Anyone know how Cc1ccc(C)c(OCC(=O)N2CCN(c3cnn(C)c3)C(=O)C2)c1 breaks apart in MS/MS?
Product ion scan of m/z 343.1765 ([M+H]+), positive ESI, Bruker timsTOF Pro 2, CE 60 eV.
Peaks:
# dominant (above 30% of base peak)
179.093,124.051,110.071,83.060
# intermediate (5-30%)
152.082,105.070,95.060,81.045
Ion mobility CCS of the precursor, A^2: 176.0
